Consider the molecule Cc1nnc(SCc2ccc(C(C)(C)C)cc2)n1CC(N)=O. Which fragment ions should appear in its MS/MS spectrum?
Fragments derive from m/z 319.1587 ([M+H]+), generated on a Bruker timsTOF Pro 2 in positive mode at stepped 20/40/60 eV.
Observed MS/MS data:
91.055   6 C7H7+
104.063   2
105.070   10
107.086   2
115.055   3 C9H7+
117.070   33 C9H9+
119.086   15 C9H11+
131.086   3 C10H11+
132.094   30 C10H12+
147.117   100 C11H15+
302.133   2 C16H20N3OS+
319.160   18 C16H23N4OS+
Ion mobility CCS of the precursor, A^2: 176.3
